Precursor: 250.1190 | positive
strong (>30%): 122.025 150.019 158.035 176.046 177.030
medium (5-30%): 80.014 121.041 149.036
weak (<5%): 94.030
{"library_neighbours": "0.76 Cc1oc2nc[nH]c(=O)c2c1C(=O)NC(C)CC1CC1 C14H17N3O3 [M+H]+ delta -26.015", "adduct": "[M+H]+", "candidate_formulas": "C12H15N3O3 (+1.5 ppm), C9H16FN3O4 (-3.1 ppm), C11H20ClNO3 (-5.8 ppm); 10 CHNOPSFCl formulas within 10 ppm", "formula": "C12H15N3O3", "fragments": "177.030 C8H5N2O3+; 176.046 C8H6N3O2+; 158.035 C8H4N3O+; 149.036 C7H5N2O2+; 121.041 C6H5N2O+", "groups": "amide; furan; pyrimidine", "smiles": "Cc1oc2nc[nH]c(=O)c2c1C(=O)NCC(C)C", "instrument": "Bruker timsTOF Pro 2", "collision_energy": "40 eV", "ccs": "153.9"}
